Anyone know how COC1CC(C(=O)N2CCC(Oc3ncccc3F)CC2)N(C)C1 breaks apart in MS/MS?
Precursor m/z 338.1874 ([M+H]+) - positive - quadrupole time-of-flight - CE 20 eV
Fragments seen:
|m/z|INTENSITY|Ion|
|---|---|---|
|114.092|100|C6H12NO+|
|338.188|55|C17H25FN3O3+|
|225.160|8||
|82.066|8|C5H8N+|
Ion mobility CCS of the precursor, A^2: 181.8
